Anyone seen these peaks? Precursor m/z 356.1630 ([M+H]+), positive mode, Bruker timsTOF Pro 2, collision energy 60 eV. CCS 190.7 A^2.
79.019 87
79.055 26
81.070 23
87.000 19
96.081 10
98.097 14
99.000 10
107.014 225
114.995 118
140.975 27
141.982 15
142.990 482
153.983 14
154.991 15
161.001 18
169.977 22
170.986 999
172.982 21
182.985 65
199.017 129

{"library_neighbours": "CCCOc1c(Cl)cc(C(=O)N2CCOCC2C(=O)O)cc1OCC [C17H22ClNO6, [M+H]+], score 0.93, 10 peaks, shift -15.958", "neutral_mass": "355.1550", "formula": "C18H26ClNO4", "fragments": "199.017 C9H8ClO3+, 107.014 C6H3O2+, 79.019 C5H3O+", "rdbe": "6", "smiles": "CCCOc1c(Cl)cc(C(=O)N2CC(C)C(CO)C2)cc1OCC"}
